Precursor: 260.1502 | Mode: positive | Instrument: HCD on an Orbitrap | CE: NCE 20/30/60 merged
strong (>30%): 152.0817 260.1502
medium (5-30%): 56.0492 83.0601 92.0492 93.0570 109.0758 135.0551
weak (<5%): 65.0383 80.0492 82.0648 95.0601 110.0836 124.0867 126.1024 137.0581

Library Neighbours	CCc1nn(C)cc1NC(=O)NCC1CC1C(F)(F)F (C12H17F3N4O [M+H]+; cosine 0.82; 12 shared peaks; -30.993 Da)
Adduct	[M+H]+
Neutral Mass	259.1433
Formula	C13H17N5O
Fragments	152.0817 C7H10N3O+; 135.0551 C7H7N2O+; 109.0758 C6H9N2+; 93.0570 C6H7N+; 92.0492 C6H6N+
Rdbe	8
Groups	urea, pyridine, pyrazole
Smiles	c1(CNC(=O)Nc2c(C)nn(C)c2C)cccnc1
